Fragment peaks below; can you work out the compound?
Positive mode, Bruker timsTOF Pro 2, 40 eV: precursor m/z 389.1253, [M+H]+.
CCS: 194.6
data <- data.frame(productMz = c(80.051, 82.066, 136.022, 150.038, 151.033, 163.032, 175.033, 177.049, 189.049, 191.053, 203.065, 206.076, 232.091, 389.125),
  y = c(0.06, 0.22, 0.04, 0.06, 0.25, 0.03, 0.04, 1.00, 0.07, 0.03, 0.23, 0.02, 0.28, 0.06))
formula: C19H18F2N4OS
groups: amide, tertiary amine, aniline nitrogen, benzene ring, piperazine, thiazole, aryl fluoride
smiles: O=C(CN1CCN(c2nc3ccccc3s2)CC1)Nc1cc(F)cc(F)c1
